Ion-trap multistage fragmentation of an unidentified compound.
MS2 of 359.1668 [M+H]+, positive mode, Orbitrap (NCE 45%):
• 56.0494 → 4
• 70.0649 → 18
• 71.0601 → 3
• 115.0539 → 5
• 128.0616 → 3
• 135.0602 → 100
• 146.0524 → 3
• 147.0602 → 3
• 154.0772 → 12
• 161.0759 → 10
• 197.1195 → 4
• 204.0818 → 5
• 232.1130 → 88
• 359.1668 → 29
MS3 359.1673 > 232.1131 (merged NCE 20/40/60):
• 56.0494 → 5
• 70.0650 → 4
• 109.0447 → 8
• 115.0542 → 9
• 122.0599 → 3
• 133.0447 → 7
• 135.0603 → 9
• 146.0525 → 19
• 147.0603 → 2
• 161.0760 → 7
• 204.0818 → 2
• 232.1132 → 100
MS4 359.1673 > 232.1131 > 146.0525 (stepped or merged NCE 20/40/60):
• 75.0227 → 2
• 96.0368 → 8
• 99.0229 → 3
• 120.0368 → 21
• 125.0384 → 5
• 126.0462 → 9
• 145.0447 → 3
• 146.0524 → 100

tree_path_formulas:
C19H21F2N4O+ -(C5H6FN3)-> C14H15FNO+ -(C4H8NO)-> C10H7F+
formula	C19H20F2N4O
smiles	Cc1ncnc(N2CCN(C(=O)C3(c4ccc(F)cc4)CC3)CC2)c1F
